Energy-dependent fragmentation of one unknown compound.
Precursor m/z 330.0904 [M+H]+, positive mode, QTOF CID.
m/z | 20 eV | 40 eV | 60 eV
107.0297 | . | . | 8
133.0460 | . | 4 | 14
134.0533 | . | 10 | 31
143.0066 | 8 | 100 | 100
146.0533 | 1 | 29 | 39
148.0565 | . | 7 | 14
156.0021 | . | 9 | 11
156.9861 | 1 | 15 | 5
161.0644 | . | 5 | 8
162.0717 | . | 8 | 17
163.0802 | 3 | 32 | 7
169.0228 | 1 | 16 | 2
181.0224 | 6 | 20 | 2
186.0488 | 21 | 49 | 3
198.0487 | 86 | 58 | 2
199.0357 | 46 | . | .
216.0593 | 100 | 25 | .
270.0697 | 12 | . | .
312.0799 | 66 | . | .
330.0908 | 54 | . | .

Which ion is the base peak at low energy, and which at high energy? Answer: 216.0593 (C10H12ClFNO+) and 143.0066 (C7H5ClF+), respectively.
Fragments: 312.0799 C15H16ClFNO3+; 270.0697 C13H14ClFNO2+; 216.0593 C10H12ClFNO+; 198.0487 C10H10ClFN+; 186.0488 C9H10ClFN+; 181.0224 C10H7ClF+; 169.0228 C9H7ClF+; 163.0802 C10H10FN+
Formula: C15H17ClFNO4
Smiles: CCOC(=O)CC(=O)NC1CCOC1c1ccc(Cl)c(F)c1
Name: rac-ethyl 2-{[(2R,3S)-2-(4-chloro-3-fluorophenyl)oxolan-3-yl]carbamoyl}acetate
